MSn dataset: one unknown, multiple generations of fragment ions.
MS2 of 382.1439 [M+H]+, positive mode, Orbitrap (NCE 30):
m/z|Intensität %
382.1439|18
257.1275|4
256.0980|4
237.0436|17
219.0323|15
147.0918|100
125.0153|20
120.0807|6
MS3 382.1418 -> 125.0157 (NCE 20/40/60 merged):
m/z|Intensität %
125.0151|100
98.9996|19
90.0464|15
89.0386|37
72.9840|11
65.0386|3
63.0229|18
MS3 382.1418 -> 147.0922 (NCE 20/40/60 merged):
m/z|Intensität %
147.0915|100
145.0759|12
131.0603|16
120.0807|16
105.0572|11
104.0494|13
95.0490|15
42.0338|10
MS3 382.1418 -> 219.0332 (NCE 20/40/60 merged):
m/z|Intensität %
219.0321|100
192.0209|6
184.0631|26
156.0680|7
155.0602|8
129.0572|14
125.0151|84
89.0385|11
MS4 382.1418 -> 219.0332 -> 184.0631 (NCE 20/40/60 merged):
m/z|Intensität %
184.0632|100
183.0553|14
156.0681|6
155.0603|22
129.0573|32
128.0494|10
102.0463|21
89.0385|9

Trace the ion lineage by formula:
C20H21ClN5O+ -(C13H15N5O)-> C7H6Cl+
C20H21ClN5O+ -(C11H10ClN3O)-> C9H11N2+
C20H21ClN5O+ -(C9H13N3)-> C11H8ClN2O+ -(Cl)-> C11H8N2O+
- Which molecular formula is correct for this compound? C20H20ClN5O
- Which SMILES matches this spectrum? CN(C)c1ccc(C=NNC(=O)c2ccn(Cc3ccc(Cl)cc3)n2)cc1
